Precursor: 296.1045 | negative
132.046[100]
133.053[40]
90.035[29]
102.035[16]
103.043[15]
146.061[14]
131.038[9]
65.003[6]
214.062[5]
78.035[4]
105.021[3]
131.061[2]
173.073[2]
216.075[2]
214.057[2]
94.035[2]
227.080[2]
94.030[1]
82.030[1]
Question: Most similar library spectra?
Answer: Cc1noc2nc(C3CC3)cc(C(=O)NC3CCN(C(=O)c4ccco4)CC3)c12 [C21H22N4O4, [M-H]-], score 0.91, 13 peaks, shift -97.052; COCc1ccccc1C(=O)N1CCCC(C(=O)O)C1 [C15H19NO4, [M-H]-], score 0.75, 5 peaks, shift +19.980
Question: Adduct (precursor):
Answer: [M-H]-
Question: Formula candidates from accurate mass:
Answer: C16H15N3O3 (+1.5 ppm), C10H21Cl2N5O (-1.8 ppm), C13H22ClF2NS (-4.0 ppm), C11H24ClN3S2 (+5.9 ppm), C9H12FN9O2 (+6.7 ppm); 33 CHNOPSFCl formulas within 10 ppm
Question: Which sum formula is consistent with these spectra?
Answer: C16H15N3O3
Question: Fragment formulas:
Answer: 214.062 C11H8N3O2-, 131.038 C8H5NO-, 105.021 C6H3NO-, 78.035 C5H4N-, 65.003 C4HO-
Question: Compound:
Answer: 6-cyclopropyl-N-[(furan-2-yl)methyl]-3-methyl-[1,2]oxazolo[5,4-b]pyridine-4-carboxamide
Question: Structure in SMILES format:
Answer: Cc1noc2nc(C3CC3)cc(C(=O)NCc3ccco3)c12
Question: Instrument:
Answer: Bruker timsTOF Pro 2
Question: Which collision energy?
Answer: 40 eV
Question: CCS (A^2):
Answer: 172.7
